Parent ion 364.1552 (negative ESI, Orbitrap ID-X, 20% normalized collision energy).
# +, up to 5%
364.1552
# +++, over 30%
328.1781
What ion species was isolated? [M+Cl]-
Possible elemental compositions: C12H26F3N5S (-0.9 ppm), C17H23N5O2 (+1.9 ppm), C9H27N7O4S (+3.9 ppm); 12 CHNOPSFCl formulas within 5 ppm
Formula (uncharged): C17H23N5O2
Give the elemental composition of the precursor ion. C17H23ClN5O2-
Resolved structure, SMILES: O=C(NC1CC(Cn2cccn2)CC1O)c1[nH]ncc1C1CCC1
